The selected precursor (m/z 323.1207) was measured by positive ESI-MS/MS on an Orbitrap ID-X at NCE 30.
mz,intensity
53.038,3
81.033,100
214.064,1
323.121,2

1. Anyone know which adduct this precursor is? [M+H]+
2. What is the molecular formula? C19H18N2OS
3. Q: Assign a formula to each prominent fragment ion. 81.033 C5H5O+
4. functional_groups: benzene ring, furan, pyrimidine
5. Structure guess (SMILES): o1cccc1Cn1c(-c2ccccc2)nc(=S)c2c1CCCC2
